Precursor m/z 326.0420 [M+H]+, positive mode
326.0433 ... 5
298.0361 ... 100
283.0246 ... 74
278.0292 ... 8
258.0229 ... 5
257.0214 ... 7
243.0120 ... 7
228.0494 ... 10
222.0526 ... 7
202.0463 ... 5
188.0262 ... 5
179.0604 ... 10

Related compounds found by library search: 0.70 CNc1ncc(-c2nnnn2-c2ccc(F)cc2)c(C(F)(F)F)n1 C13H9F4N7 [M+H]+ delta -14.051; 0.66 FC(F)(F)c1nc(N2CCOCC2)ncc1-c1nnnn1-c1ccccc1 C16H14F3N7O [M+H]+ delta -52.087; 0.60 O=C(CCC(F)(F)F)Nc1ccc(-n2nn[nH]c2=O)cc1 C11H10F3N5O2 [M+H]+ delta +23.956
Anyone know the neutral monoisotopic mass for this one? 325.0342
Molecular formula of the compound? C13H7ClF3N5
Main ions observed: 257.0214 C12H7ClF3N+; 222.0526 C12H7F3N+; 188.0262 C11H7ClN+
Structure, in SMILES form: FC(F)(F)c1cc(-c2cncc(-c3nn[nH]n3)c2)ccc1Cl
Instrument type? Orbitrap ID-X, MSn scans merged into one pseudo-MS2
CE: stepped or merged NCE 20/30/40/60
